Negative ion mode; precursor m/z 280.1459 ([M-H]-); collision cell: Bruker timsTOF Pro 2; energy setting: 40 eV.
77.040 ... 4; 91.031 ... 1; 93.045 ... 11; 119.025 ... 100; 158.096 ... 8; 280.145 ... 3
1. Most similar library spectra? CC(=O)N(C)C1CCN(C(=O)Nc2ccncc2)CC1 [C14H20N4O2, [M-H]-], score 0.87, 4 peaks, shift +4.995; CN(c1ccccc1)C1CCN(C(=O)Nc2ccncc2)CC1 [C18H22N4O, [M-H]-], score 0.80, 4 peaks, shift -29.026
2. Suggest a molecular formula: C17H19N3O
3. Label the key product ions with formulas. 158.096 C11H12N-; 119.025 C6H3N2O-; 93.045 C5H5N2-; 77.040 C6H5-
4. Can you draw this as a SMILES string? O=C(Nc1cccnc1)N1CCC(c2ccccc2)CC1
